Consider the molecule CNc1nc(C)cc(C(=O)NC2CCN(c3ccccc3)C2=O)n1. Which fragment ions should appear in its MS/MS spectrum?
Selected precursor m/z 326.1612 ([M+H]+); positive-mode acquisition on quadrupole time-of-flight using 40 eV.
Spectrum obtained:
77.039	70	C6H5+
81.045	131	C4H5N2+
95.061	503	C5H7N2+
97.076	49
104.050	133	C7H6N+
106.066	925	C7H8N+
117.058	67	C8H7N+
122.072	999	C6H8N3+
124.088	71	C6H10N3+
132.045	133	C8H6NO+
132.082	309	C9H10N+
138.104	78
149.082	61	C7H9N4+
160.077	510	C10H10NO+
165.114	129	C8H13N4+
193.109	214	C9H13N4O+
